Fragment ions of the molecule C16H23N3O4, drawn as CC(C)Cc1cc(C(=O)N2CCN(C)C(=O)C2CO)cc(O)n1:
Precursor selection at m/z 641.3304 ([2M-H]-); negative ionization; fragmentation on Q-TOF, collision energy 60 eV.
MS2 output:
290.150:100 150.093:11 288.136:8 233.129:6 220.146:6 218.083:4
Collision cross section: 267.6
